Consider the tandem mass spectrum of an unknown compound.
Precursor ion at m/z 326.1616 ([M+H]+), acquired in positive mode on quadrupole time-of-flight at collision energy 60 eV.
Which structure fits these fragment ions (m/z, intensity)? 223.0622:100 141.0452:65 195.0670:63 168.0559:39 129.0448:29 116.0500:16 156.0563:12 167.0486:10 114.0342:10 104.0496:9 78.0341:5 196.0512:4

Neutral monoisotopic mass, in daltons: 325.1539
Which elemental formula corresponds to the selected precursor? C17H20N5O2+
MS2 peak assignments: 223.0622 C12H7N4O+, 195.0670 C11H7N4+, 78.0341 C5H4N+
Fragment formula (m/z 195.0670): C11H7N4+
Which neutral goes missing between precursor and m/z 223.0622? C5H13NO
Provide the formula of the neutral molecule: C17H19N5O2
How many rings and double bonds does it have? 11
Functional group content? amide; alcohol; pyridine; pyrazole; pyrimidine
Molecular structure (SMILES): CCC(C)(O)CNC(=O)c1cnn2c(-c3cccnc3)ccnc12
